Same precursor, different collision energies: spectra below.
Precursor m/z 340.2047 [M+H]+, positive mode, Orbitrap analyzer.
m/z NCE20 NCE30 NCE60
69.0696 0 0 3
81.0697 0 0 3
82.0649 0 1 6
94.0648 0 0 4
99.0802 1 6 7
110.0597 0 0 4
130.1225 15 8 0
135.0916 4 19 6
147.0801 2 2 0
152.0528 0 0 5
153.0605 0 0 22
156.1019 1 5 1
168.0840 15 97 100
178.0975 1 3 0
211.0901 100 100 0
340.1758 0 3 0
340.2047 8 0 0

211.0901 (C10H15N2OS+) dominates at low energy and 168.0840 (C9H14NS+) at high energy.
Candidate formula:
C17H29N3O2S
Identify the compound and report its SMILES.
CC(NC(=O)N(C)CC1CCOCC1)c1nc(C(C)(C)C)cs1
